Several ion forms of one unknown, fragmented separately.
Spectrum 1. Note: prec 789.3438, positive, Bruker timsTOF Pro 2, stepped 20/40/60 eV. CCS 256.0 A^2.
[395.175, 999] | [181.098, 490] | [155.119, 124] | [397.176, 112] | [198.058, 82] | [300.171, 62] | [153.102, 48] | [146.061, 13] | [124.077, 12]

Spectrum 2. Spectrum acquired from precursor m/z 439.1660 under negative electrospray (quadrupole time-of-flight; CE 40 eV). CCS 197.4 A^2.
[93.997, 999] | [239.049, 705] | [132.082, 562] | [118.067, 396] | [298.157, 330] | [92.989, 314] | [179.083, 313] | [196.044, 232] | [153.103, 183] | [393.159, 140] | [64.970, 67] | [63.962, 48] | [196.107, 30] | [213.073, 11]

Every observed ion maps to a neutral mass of 394.1683 from 789.3438 as [2M+H]+; 394.1678 from 439.1660 as [M+HCOO]-.
Question: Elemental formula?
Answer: C18H26N4O4S
Question: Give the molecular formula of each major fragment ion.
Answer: from the [2M+H]+ precursor, 395.175 C18H27N4O4S+; 300.171 C17H22N3O2+; 198.058 C9H12NO2S+; 155.119 C8H15N2O+; 153.102 C8H13N2O+
Question: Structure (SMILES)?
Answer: c1cc(CS(=O)(=O)NC)ccc1CNC(=O)N1CCCC2C(=O)N(C)CC21
